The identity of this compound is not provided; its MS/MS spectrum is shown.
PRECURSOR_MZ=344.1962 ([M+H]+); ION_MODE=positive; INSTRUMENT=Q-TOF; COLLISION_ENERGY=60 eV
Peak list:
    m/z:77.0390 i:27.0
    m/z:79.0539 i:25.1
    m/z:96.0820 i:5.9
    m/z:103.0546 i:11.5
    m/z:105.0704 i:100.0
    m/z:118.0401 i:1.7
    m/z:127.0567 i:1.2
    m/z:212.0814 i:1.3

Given [M+H]+, one obtains M = 344.1962 - 1.0073 = 343.1889 Da.
Formula: C19H25N3O3, -1.9 ppm, RDBE 9 (one of 39 candidates at 10 ppm).
Given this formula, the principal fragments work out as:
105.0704 C8H9+, loss of C11H17N3O3
103.0546 C8H7+, loss of C11H19N3O3
96.0820 C6H10N+, loss of C13H16N2O3
79.0539 C6H7+, loss of C13H19N3O3
77.0390 C6H5+, loss of C13H21N3O3; phenyl
Cleaved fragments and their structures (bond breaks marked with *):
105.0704 *Cc1cccc(C)c1
103.0546 *Cc1cccc(C)c1
79.0539 *c1cccc(*)c1
77.0390 *c1cccc(*)c1
Identified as Cc1cccc(COCC(=O)NC2CC(Cn3cccn3)CC2O)c1 (molecular formula C19H25N3O3).
